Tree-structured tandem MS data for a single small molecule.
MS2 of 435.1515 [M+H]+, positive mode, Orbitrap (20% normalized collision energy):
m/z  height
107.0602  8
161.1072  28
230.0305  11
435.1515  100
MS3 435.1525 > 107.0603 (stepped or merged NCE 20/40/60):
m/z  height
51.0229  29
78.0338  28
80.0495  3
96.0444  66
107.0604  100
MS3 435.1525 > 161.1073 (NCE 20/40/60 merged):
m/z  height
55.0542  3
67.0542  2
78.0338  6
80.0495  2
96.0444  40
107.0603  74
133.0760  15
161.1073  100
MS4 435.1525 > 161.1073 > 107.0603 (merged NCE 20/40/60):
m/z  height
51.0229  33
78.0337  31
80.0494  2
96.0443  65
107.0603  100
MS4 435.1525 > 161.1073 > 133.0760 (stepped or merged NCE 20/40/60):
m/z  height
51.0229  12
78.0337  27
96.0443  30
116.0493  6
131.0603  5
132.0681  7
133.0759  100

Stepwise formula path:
C20H27N4O3S2+ -(C14H20N2O3S2)-> C6H7N2+
C20H27N4O3S2+ -(C10H14N2O3S2)-> C10H13N2+ -(C4H6)-> C6H7N2+
C20H27N4O3S2+ -(C10H14N2O3S2)-> C10H13N2+ -(C2H4)-> C8H9N2+
{"formula": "C20H26N4O3S2", "smiles": "O=C(NC1CCN(c2ccccn2)CC1)C1CCCCN1S(=O)(=O)c1cccs1"}
